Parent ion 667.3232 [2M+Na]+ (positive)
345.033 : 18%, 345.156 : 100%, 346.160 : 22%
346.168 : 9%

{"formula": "C20H22N2O2", "rdbe": "11", "instrument": "Bruker timsTOF Pro 2", "collision_energy": "60 eV", "ccs": "248.0"}
